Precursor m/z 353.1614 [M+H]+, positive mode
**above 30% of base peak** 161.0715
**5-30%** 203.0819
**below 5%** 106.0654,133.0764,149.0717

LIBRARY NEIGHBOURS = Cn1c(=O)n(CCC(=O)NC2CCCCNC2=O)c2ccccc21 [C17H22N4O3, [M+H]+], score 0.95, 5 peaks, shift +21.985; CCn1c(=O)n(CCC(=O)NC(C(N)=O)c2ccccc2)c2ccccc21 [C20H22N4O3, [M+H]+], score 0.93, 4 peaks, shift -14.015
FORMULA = C19H20N4O3
GROUPS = amide, benzene ring, imidazole
SMILES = Cn1c(=O)n(CCC(=O)NC(C(N)=O)c2ccccc2)c2ccccc21
INSTRUMENT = Bruker timsTOF Pro 2
COLLISION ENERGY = 40 eV
CCS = 185.4
